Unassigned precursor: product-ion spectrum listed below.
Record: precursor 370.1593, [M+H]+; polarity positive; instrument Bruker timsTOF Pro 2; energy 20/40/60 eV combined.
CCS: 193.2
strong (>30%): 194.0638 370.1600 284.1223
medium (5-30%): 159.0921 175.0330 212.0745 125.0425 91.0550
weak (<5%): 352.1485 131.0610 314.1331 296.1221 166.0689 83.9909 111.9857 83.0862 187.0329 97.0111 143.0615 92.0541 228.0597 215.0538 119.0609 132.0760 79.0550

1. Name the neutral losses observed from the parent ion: H2O (water) to 352.1485; C3H6O2 (C3H6O2 (methyl acetate or propionic acid)) to 296.1221
2. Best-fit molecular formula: C20H23N3O2S
3. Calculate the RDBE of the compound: 11
4. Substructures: amide, lactam, benzene ring, thiazole
5. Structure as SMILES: CC1CN(C(=O)c2csc(C3CCCCC3)n2)c2ccccc2NC1=O
